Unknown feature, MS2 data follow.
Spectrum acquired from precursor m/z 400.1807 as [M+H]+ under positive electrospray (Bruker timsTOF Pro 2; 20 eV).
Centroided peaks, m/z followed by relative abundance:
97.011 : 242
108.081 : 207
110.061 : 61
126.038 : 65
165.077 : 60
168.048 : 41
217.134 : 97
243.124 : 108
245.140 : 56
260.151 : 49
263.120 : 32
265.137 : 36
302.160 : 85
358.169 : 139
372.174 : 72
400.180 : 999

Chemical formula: C20H25N5O2S. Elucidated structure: C=CCn1cc(C(=O)N2CCC3(CC2)CC3N(Cc2ccsc2)C(C)=O)nn1.
